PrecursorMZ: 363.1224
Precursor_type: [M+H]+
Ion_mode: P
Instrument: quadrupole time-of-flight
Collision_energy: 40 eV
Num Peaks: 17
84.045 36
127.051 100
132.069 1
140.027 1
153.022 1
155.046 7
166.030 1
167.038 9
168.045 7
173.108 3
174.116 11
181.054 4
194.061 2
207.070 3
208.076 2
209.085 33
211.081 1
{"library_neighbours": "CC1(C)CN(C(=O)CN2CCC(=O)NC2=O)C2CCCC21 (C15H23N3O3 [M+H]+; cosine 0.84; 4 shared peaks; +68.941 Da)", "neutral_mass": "362.1146", "formula": "C17H19ClN4O3", "smiles": "O=C1CCN(CC(=O)N2CCN(C3CC3)c3cc(Cl)ccc32)C(=O)N1"}
